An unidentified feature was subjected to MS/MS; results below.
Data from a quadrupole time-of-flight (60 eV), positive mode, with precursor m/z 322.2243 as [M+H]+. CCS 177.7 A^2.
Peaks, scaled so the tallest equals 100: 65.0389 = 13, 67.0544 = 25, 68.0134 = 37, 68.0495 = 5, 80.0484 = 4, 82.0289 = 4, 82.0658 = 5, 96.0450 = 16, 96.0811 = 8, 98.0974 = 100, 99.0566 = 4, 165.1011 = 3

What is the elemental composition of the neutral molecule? C16H27N5O2. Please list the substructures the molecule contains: amide, methoxy, tertiary amine, pyrrolidine. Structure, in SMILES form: CCn1nncc1C(=O)N(C)C1CCCC1N1CCC(OC)C1.
